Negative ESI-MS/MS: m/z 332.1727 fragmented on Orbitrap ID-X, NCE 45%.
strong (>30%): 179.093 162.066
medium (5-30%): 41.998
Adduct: [M-H]-
Formula: C16H23N5O3
Fragments: 179.093 C8H11N4O-, 41.998 CNO-
Smiles: O=C(CN1CCCCCC1=O)NC1CCN(c2ncc[nH]c2=O)C1
